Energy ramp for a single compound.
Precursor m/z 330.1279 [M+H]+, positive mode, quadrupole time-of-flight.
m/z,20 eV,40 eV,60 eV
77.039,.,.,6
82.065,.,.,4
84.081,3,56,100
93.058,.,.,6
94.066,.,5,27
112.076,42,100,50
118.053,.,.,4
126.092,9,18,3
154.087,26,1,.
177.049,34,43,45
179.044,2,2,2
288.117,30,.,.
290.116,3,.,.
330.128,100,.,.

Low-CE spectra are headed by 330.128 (C17H20N3O2S+); high-CE spectra are headed by 84.081 (C5H10N+).
Neutral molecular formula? C17H19N3O2S. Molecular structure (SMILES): n1ccsc1-c1cccc(NC(=O)C2CCN(C(C)=O)CC2)c1.
